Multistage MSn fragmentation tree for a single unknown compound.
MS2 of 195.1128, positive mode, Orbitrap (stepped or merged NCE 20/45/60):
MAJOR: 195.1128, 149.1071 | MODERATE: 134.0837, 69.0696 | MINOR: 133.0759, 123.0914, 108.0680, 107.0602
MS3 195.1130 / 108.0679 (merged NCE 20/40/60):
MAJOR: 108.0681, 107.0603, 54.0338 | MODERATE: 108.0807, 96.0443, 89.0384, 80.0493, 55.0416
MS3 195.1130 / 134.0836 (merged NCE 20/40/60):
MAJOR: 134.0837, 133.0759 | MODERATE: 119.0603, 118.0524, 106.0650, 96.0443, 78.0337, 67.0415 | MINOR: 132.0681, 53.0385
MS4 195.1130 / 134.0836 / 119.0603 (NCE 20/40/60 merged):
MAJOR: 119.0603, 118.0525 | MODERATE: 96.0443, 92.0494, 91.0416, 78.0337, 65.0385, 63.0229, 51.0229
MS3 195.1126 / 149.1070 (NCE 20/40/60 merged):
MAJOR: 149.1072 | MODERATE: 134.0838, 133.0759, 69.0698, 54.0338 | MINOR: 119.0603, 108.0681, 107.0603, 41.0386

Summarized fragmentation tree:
C10H15N2O2+, minus C4H7O2 gives C6H8N2+
C10H15N2O2+, minus C2H5O2 gives C8H10N2+, minus CH3 gives C7H7N2+
C10H15N2O2+, minus CH2O2 gives C9H13N2+
adduct	[M+H]+
formula	C10H14N2O2
smiles	CC1CCCn2c(CC(=O)O)cnc21
